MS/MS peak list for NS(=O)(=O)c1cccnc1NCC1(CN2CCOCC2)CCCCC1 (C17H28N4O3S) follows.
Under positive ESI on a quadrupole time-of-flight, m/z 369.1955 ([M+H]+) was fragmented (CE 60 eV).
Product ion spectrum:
#m/z (Th)	I [%]	ion
78.035	44.2	C5H4N+
93.045	100.0	C5H5N2+
100.076	63.5	C5H10NO+
105.045	44.1	C6H5N2+
109.102	12.2	C8H13+
157.007	33.2	C5H5N2O2S+
169.007	12.7	C6H5N2O2S+
186.033	10.4	C6H8N3O2S+
Ion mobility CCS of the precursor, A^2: 181.9
